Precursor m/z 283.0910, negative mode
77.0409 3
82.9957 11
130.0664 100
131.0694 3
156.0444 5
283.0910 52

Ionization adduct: [M-H-H2O]-
Calc. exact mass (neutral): 302.1089
Neutral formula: C16H18N2O2S
Fragment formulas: 156.0444 C10H6NO-, 130.0664 C9H8N-, 82.9957 C4H3S-
SMILES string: c1ccsc1C(C)NC(=O)NC1c2ccccc2CC1O
Instrument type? Bruker timsTOF Pro 2
CE: stepped 20/40/60 eV
Collision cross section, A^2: 173.5
